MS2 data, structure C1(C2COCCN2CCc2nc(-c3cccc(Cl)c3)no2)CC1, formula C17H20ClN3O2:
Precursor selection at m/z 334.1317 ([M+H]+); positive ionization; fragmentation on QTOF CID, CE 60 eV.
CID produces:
68.050	44	C4H6N+
70.029	59	C3H4NO+
70.067	43	C4H8N+
72.045	100	C3H6NO+
77.039	52	C6H5+
79.055	109	C6H7+
80.051	54	C5H6N+
82.066	77	C5H8N+
84.045	39	C4H6NO+
85.053	999	C4H7NO+
86.060	403	C4H8NO+
94.066	54	C6H8N+
96.081	52	C6H10N+
98.061	649	C5H8NO+
110.097	200	C7H12N+
111.000	156	C6H4Cl+
112.076	43	C6H10NO+
112.112	44	C7H14N+
140.107	298	C8H14NO+
153.022	85	C7H6ClN2+
CCS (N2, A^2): 178.9
